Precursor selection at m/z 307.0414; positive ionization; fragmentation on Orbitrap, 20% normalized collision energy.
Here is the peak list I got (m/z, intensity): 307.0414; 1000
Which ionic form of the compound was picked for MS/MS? [M+H]+
Which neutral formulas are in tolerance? C13H11ClN4OS (-0.3 ppm), C9H16ClFO6S (+0.4 ppm), C10H9ClF2N4O3 (+3.3 ppm); 42 CHNOPSFCl formulas within 5 ppm
Suggest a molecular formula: C13H11ClN4OS
What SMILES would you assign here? COc1ccc(Cl)c2sc(NCc3ncccn3)nc12
